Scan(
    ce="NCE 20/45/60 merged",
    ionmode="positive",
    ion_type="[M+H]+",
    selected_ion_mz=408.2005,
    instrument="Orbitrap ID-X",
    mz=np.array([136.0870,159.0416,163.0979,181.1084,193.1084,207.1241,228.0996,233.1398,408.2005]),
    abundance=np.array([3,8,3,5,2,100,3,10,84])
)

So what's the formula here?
C20H24F3N5O
Assign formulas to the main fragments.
233.1398 C12H17N4O+; 207.1241 C10H15N4O+; 159.0416 C8H6F3+
Annotated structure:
FC(F)(F)c1cccc(CN2CCN(c3nccc(N4CCOCC4)n3)CC2)c1
